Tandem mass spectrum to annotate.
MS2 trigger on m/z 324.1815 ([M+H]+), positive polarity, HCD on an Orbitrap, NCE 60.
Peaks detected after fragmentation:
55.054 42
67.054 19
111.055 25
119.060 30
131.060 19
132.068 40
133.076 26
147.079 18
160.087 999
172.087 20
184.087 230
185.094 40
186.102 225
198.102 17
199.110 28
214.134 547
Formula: C18H21N5O
Smiles: Cc1ccc(OCC2CCN(c3nc4ccccc4n3C)C2)nn1
Name: 1-methyl-2-(3-{[(6-methylpyridazin-3-yl)oxy]methyl}pyrrolidin-1-yl)-1H-1,3-benzodiazole
